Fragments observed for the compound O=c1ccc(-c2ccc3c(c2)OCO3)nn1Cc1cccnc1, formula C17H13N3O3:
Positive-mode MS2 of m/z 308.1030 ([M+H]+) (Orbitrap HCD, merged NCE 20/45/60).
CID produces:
# strong (30-100%)
110.0599, 202.0498, 308.1029
# medium (5-30%)
65.0384, 80.0129, 92.0493, 93.0571, 174.0551
